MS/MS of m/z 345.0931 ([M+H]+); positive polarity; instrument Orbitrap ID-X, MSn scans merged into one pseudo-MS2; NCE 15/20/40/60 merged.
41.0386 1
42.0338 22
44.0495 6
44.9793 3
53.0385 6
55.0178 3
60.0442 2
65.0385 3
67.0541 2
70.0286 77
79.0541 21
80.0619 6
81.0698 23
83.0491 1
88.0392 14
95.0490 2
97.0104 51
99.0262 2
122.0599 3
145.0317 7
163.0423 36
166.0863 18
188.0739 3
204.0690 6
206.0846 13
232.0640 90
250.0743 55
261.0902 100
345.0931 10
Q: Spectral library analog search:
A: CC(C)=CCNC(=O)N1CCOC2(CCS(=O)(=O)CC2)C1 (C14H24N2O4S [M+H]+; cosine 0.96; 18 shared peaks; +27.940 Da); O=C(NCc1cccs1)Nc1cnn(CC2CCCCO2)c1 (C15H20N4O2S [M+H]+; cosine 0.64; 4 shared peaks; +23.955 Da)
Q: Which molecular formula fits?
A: C14H20N2O4S2
Q: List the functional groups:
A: sulfone, urea, morpholine, thiophene
Q: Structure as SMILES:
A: O=C(NCc1cccs1)N1CCOC2(CCS(=O)(=O)CC2)C1
